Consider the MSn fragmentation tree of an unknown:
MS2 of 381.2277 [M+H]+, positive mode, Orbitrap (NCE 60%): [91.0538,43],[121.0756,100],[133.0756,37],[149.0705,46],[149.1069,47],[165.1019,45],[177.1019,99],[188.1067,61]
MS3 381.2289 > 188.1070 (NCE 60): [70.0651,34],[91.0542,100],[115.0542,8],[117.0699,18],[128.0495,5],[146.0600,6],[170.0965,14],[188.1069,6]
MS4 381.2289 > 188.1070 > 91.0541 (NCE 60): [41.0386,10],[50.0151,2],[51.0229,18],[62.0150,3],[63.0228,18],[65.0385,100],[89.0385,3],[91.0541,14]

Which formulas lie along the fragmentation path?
C22H29N4O2+ -(C10H15N3O)-> C12H14NO+ -(C5H7NO)-> C7H7+
1. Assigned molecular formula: C22H28N4O2
2. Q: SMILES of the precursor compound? O=C(NCc1cccnc1N1CCOCC1)N1CCCC1Cc1ccccc1
